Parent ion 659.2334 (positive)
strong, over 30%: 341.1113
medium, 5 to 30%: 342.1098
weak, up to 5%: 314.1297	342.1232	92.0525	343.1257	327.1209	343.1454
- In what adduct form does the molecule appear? [2M+Na]+
- Determine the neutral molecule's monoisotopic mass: 318.1216
- From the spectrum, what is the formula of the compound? C16H18N2O5
- What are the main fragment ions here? 341.1113 C16H18N2NaO5+
- Instrument: Bruker timsTOF Pro 2
- Energy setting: stepped 20/40/60 eV
- Collision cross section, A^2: 261.0
